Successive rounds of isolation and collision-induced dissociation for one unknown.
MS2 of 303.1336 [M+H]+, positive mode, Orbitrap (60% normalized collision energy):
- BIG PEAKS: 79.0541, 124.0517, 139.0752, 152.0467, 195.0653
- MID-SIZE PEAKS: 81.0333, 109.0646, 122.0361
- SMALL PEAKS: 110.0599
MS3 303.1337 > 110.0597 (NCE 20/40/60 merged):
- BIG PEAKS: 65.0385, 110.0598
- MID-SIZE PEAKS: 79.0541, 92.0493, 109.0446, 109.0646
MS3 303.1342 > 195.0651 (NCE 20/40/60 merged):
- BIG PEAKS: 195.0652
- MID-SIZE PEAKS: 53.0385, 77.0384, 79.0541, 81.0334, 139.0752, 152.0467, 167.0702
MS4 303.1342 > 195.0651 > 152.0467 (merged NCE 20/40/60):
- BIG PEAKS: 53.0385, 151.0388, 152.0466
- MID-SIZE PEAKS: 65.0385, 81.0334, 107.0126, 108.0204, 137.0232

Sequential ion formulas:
C16H19N2O4+ -(C6H8N2)-> C10H11O4+ -(C2H3O)-> C8H8O3+
Which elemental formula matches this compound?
C16H18N2O4
Which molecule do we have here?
3,4,5-trimethoxy-N-(pyridin-2-ylmethyl)benzamide
Which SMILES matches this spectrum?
c1c(C(=O)NCc2ccccn2)cc(OC)c(OC)c1OC
